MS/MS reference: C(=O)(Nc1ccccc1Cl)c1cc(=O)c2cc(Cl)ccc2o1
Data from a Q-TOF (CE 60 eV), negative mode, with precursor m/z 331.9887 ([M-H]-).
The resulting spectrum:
75.0236 8
111.0012 38
115.0186 35
135.0005 3
143.0141 100
150.9950 2
178.9909 43
